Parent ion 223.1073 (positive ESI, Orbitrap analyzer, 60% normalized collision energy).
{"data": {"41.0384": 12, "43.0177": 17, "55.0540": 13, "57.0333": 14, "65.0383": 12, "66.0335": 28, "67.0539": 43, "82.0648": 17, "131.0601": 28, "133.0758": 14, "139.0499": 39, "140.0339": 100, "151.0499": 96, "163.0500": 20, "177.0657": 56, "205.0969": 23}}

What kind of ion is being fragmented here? [M+H]+. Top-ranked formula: C11H14N2O3. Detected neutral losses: H2O (water) to 205.0969. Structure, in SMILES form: O=C(O)c1ccnc(N2CCCC2CO)c1.
